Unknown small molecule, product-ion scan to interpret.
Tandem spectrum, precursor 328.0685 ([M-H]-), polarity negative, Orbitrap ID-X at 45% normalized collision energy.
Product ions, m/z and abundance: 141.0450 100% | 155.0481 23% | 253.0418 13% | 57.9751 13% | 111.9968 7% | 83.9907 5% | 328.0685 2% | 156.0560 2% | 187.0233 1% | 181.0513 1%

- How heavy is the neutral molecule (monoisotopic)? 329.0769
- Annotated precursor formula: C15H14N5S2-
- What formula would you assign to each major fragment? 253.0418 C12H7N5S-
- The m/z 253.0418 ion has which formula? C12H7N5S-
- What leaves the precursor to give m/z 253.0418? C3H7S
- Which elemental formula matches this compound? C15H15N5S2
- Calculate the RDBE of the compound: 11
- Which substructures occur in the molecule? thioether, benzene ring, indole
- Annotation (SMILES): CCCSCc1nnc2sc(-c3cc4ccccc4[nH]3)nn12
